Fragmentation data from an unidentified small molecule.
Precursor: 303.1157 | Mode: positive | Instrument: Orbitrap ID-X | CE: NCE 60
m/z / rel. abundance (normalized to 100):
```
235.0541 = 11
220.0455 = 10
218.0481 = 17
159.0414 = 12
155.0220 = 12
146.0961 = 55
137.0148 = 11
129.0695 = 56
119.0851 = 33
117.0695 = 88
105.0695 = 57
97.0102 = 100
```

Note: [M+H]+ assumed; M = 303.1157 - 1.0073 = 302.1084 Da.
Mass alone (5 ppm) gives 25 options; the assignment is C16H18N2O2S, error -1.6 ppm, RDBE 9.
Fragment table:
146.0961 C10H12N+, loss of C6H7NO2S
129.0695 C10H9+, loss of C6H10N2O2S
117.0695 C9H9+, loss of C7H10N2O2S
105.0695 C8H9+, loss of C8H10N2O2S
97.0102 C5H5S+, loss of C11H14N2O2
Each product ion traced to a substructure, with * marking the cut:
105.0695 *Cc1ccccc1C*
97.0102 *Cc1cccs1
Annotation: O=C(NCc1cccs1)NCC1Cc2ccccc2CO1, C16H18N2O2S
Can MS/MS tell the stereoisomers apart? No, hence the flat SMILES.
